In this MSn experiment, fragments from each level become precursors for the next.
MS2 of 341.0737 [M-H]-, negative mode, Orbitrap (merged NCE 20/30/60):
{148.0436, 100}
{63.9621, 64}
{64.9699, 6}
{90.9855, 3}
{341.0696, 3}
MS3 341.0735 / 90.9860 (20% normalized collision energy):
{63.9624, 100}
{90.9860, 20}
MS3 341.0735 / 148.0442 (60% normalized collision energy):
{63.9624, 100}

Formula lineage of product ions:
C15H18ClN2O3S-, minus C13H15ClN2O gives C2H3O2S-
C15H18ClN2O3S-, minus C10H8ClNO gives C5H10NO2S-
Proposed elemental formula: C15H19ClN2O3S. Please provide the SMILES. c1(Cl)cccc2c1CCC2NC(=O)N1CCCS(=O)(=O)CC1.
